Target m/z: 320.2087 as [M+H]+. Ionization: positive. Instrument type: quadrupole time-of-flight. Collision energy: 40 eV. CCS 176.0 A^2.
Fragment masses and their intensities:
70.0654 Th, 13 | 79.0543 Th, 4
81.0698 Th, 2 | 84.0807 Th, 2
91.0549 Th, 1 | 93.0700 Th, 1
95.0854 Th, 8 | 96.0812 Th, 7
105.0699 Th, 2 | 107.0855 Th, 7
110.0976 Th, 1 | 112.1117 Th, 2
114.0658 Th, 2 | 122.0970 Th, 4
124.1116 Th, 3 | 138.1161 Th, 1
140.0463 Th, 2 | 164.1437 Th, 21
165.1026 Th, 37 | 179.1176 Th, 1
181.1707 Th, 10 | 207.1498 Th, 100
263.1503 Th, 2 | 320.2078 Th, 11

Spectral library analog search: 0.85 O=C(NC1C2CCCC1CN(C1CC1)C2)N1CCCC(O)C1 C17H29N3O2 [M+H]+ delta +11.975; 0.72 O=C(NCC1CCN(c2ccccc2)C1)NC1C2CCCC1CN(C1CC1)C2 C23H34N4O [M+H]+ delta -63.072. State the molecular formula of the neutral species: C16H25N5O2. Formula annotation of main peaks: 207.1498 C12H19N2O+; 181.1707 C11H21N2+; 165.1026 C9H13N2O+; 164.1437 C11H18N+; 107.0855 C8H11+; 96.0812 C6H10N+; 95.0854 C7H11+; 70.0654 C4H8N+. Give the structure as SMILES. Cc1noc(CNC(=O)NC2C3CCCC2CN(C2CC2)C3)n1.
